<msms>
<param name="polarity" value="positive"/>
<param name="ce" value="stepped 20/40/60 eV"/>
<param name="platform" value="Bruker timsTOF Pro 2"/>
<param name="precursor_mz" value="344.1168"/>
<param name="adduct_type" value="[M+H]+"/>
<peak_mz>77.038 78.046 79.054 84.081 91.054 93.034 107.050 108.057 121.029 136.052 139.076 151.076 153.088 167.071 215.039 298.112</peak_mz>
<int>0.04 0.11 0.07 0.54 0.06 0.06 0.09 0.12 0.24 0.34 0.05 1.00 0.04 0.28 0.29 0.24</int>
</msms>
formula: C15H21NO6S
fragments: 298.112 C14H20NO4S+, 215.039 C9H11O4S+, 151.076 C9H11O2+, 136.052 C8H8O2+, 84.081 C5H10N+
diagnostic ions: 84.081 = tetrahydropyridinium (piperidine type)
rdbe: 6
smiles: COc1cc(C)c(S(=O)(=O)N2CCCCC2C(=O)O)cc1OC
